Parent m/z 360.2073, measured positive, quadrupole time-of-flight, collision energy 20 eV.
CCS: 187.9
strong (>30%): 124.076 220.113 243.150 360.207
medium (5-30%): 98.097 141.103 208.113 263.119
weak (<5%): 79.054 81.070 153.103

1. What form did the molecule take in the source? [M+H]+
2. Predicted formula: C23H25N3O
3. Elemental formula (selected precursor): C23H26N3O+
4. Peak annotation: 263.119 C17H15N2O+; 243.150 C15H19N2O+; 220.113 C16H14N+; 124.076 C7H10NO+; 98.097 C6H12N+
5. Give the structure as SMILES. O=C(NCC(c1ccccc1)c1c[nH]c2ccccc12)N1CCC2(CC2)C1
